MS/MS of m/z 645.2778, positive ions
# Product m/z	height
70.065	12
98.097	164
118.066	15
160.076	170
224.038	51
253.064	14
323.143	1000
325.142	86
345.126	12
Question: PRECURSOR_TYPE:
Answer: [2M+H]+
Question: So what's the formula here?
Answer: C16H22N2O3S
Question: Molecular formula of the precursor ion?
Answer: C32H45N4O6S2+
Question: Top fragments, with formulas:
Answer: 224.038 C10H10NO3S+, 160.076 C10H10NO+, 98.097 C6H12N+
Question: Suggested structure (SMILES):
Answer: CC(=O)N1CCc2ccc(S(=O)(=O)N3CCCCCC3)cc21
Question: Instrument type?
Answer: Bruker timsTOF Pro 2
Question: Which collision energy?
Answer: stepped 20/40/60 eV
Question: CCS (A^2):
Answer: 244.2
